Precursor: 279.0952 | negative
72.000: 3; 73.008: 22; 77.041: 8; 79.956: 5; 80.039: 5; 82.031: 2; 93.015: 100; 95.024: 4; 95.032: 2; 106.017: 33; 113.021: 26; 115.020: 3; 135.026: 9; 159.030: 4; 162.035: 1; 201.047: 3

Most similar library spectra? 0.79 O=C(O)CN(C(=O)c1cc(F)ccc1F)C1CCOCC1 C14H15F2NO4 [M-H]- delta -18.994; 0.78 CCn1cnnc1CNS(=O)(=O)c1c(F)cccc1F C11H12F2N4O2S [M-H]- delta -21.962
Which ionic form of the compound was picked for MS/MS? [M-H]-
Anyone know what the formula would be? C14H14F2N2O2
MS2 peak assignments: 113.021 C6H3F2-; 106.017 C5H2N2O-; 95.024 C4H3N2O-; 93.015 C6H2F-; 73.008 C6H-
Unsaturation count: 8
Structure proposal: Cc1noc(C)c1C(=O)NC(C)c1ccc(F)cc1F
Compound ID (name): N-[1-(2,4-difluorophenyl)ethyl]-3,5-dimethyl-1,2-oxazole-4-carboxamide
Which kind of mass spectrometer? Bruker timsTOF Pro 2
Collision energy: 60 eV
CCS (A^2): 172.2
